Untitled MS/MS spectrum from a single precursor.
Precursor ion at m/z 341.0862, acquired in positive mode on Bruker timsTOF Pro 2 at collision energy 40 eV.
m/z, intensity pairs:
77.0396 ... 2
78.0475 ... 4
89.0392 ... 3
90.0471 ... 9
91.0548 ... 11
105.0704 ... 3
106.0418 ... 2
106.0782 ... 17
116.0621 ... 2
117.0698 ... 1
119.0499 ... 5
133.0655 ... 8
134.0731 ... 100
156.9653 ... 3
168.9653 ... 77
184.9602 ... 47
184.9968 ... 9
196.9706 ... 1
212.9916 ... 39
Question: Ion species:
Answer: [M+H]+
Question: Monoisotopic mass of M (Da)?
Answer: 340.0786
Question: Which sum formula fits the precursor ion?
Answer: C15H22BrN2O2+
Question: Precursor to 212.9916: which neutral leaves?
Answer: C6H12N2O
Question: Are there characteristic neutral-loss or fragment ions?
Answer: 91.0548 = benzyl/tropylium
Question: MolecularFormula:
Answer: C15H21BrN2O2
Question: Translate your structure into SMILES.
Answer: CC(N)C(=O)N(Cc1cc(Br)ccc1OCC)C1CC1
